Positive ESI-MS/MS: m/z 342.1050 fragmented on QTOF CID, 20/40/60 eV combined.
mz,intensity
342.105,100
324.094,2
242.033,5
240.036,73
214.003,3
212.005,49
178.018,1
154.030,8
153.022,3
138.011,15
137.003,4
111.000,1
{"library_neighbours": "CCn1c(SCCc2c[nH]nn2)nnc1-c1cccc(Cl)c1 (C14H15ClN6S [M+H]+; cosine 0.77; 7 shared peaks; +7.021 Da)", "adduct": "[M+H]+", "formula": "C15H20ClN3O2S", "fragments": "240.036 C10H11ClN3S+; 212.005 C8H7ClN3S+", "rdbe": "7", "smiles": "CCn1c(SCC(C)(CO)CO)nnc1-c1cccc(Cl)c1"}
